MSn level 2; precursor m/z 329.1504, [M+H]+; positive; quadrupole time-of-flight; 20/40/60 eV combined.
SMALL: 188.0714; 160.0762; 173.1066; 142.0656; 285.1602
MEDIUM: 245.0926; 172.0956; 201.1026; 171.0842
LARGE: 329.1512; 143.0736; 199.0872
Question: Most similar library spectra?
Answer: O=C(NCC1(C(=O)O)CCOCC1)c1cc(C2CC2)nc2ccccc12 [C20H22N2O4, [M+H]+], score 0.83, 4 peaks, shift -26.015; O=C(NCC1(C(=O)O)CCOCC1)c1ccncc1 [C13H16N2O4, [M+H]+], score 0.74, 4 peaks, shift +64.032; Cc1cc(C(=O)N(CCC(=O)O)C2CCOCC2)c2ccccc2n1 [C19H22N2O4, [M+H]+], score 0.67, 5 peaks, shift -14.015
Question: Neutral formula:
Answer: C18H20N2O4
Question: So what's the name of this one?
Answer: 2-[1-(2-methylquinolin-4-yl)-N-(oxan-4-yl)formamido]acetic acid
Question: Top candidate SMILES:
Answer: Cc1cc(C(=O)N(CC(=O)O)C2CCOCC2)c2ccccc2n1
